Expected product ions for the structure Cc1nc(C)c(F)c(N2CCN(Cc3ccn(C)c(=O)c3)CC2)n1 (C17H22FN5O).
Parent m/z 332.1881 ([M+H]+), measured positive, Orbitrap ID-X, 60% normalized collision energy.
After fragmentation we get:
168.0931 (100, C8H11FN3+), 94.0651 (19, C6H8N+), 125.0509 (17, C6H6FN2+), 194.1089 (10, C10H13FN3+), 142.0775 (10, C6H9FN3+), 141.0822 (9), 110.0600 (8, C6H8NO+), 136.0757 (7, C8H10NO+), 148.0755 (6, C9H10NO+), 108.0808 (5), 127.0666 (5, C6H8FN2+), 123.0678 (4), 120.0807 (4), 154.0774 (4, C7H9FN3+), 165.1022 (3, C9H13N2O+), 68.0494 (3, C4H6N+)
